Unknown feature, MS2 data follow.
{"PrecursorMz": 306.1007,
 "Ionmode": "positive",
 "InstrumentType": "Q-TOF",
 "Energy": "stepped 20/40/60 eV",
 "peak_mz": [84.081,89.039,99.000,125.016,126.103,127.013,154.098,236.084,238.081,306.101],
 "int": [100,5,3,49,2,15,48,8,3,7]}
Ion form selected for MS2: [M+H]+. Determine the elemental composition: C15H16ClN3O2. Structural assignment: O=C(Cc1cccc(Cl)c1)N1CCCCC1c1ncon1. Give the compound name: 2-(3-chlorophenyl)-1-[2-(1,2,4-oxadiazol-3-yl)piperidin-1-yl]ethan-1-one.
